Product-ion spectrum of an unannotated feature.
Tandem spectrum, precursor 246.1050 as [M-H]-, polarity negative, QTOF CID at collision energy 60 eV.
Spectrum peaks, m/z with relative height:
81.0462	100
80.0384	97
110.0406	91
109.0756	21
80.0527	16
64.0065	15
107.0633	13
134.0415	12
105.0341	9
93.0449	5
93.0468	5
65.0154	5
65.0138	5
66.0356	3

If [M-H]- is correct, the neutral compound is 246.1050 + 1.0073 = 247.1123 Da.
Of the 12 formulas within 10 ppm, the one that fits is C13H14FN3O (+0.8 ppm, RDBE 8).
Product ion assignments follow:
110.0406 C6H5FN-, loss of C7H8N2O
109.0756 C6H9N2-, loss of C7H4FNO
105.0341 C7H5O-, loss of C6H8FN3
93.0449 C5H5N2-, loss of C8H8FNO
81.0462 C4H5N2-, loss of C9H8FNO
80.0384 C4H4N2-, loss of C9H9FNO
65.0138 C3HN2-, loss of C10H12FNO
64.0065 C3N2-, loss of C10H13FNO
Give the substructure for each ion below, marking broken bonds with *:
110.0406 *Nc1ccc(F)cc1
109.0756 *c1cc(CCC)n[nH]1
93.0449 *CCc1cc(*)[nH]n1
81.0462 *Cc1cc(*)[nH]n1
These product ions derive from O=C(Nc1ccc(F)cc1)c1cc(CCC)n[nH]1, molecular formula C13H14FN3O.
